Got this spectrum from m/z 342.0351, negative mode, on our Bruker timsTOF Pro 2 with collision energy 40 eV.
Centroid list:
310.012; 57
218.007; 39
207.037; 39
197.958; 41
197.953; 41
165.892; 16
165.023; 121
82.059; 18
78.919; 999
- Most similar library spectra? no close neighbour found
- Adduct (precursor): [M-H]-
- What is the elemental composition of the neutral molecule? C14H18BrNO4
- Major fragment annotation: 310.012 C13H13BrNO3-, 197.958 C7H5BrNO-, 78.919 Br-
- How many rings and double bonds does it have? 6
- Functional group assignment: amide, methoxy, benzene ring, aryl bromide
- Structure, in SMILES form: C1OCCC1(OC)C(=O)NCc1cc(Br)cc(OC)c1
- Compound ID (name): N-[(3-bromo-5-methoxyphenyl)methyl]-3-methoxyoxolane-3-carboxamide
